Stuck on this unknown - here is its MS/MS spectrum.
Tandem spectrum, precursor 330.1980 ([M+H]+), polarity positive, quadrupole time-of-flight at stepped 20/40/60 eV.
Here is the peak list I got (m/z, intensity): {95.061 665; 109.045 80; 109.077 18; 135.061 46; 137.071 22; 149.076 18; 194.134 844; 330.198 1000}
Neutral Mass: 329.1903
Precursor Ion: C19H25FN3O+
Fragments: 194.134 C12H17FN+; 135.061 C9H8F+; 109.045 C7H6F+; 95.061 C5H7N2+
Diagnostic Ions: 109.045 = fluorobenzyl
Formula: C19H24FN3O
Rdbe: 9
Groups: amide, benzene ring, piperidine, pyrazole, aryl fluoride
Smiles: Cn1cc(CCC(=O)N2CCC(Cc3cccc(F)c3)CC2)cn1
